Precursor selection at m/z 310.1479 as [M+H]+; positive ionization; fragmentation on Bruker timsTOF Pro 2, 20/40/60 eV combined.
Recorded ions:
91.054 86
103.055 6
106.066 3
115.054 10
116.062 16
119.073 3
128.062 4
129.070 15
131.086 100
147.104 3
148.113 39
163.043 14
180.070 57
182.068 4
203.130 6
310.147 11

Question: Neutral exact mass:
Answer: 309.1399
Question: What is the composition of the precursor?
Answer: C16H24NO3S+
Question: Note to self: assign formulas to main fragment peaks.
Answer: 180.070 C6H14NO3S+; 163.043 C6H11O3S+; 148.113 C10H14N+; 131.086 C10H11+; 129.070 C10H9+; 116.062 C9H8+; 115.054 C9H7+; 91.054 C7H7+
Question: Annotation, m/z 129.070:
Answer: C10H9+
Question: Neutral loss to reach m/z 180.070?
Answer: C10H10
Question: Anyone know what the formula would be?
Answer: C16H23NO3S
Question: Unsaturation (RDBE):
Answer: 6
Question: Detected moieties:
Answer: amide; sulfone; benzene ring
Question: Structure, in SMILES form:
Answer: CCCS(=O)(=O)C(C)C(=O)NCC1(c2ccccc2)CC1
